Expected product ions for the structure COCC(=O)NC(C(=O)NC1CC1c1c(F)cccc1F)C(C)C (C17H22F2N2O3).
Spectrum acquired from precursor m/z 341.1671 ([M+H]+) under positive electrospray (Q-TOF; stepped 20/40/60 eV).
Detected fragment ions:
84.082; 19 <C5H10N+> / 86.097; 3 <C5H12N+> / 116.108; 6 <C6H14NO+> / 127.036; 9 <C7H5F2+> / 133.045; 7 / 144.103; 100 <C7H14NO2+> / 153.052; 21 <C9H7F2+> / 170.078; 14 <C9H10F2N+> / 172.098; 9 <C8H14NO3+>
CCS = 253.1
